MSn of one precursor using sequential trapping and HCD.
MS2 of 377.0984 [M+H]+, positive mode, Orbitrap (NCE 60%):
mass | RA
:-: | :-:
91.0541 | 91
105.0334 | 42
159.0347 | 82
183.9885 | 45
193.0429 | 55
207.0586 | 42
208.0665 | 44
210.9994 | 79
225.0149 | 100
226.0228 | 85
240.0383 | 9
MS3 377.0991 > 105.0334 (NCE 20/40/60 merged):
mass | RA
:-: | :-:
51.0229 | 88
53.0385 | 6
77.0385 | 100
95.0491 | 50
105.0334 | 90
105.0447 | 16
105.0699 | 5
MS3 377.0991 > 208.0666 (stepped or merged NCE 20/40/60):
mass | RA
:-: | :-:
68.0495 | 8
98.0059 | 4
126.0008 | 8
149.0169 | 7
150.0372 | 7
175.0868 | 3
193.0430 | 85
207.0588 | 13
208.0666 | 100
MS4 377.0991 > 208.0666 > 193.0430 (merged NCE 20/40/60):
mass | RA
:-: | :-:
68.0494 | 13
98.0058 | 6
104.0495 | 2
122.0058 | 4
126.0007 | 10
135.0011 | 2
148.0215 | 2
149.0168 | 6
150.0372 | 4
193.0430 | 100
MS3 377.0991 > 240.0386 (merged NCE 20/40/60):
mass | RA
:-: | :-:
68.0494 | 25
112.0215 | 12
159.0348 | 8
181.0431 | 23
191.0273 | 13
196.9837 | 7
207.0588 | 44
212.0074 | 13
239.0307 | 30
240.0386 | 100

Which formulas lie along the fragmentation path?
C18H21N2O3S2+ -(C11H16N2O2S2)-> C7H5O+
C18H21N2O3S2+ -(C8H9O2S)-> C10H12N2OS+ -(CH3)-> C9H9N2OS+
C18H21N2O3S2+ -(C8H9O2)-> C10H12N2OS2+
Neutral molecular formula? C18H20N2O3S2. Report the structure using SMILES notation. COCCn1c(SCC(=O)c2ccccc2)nc2c(c1=O)SC(C)C2.
